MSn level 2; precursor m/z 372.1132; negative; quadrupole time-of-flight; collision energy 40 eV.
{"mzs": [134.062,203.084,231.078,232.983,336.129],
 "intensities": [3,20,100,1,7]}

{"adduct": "[M+Cl]-", "neutral_mass": "337.1426", "formula": "C19H19N3O3", "fragments": "231.078 C12H11N2O3-, 134.062 C8H8NO-", "smiles": "O=C(Nc1cnc2c(c1)COCC2)C1CC(=O)N(c2ccccc2)C1"}
